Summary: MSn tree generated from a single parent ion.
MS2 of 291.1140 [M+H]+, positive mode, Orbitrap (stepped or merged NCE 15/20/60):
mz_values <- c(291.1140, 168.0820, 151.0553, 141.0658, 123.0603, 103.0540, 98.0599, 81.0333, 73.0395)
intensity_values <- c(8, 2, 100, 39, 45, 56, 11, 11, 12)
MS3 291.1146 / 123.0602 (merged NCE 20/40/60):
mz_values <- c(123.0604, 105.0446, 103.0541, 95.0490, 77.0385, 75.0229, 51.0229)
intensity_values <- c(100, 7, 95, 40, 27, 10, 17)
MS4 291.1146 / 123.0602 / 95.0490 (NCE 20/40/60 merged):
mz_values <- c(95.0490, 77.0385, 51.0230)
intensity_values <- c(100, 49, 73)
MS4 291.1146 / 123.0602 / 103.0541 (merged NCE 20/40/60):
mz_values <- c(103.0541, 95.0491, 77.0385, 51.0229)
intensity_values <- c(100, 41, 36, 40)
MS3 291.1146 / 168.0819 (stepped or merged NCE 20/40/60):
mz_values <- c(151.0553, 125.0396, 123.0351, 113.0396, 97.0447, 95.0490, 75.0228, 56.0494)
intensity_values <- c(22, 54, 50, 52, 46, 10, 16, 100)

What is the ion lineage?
C15H16FN2O3+, minus C7H8N2O3 gives C8H8F+, minus FH gives C8H7+
C15H16FN2O3+, minus C6H5NO2 gives C9H11FNO+
Neutral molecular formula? C15H15FN2O3
SMILES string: O=C(NCc1ccoc1)NC1CCOc2ccc(F)cc21
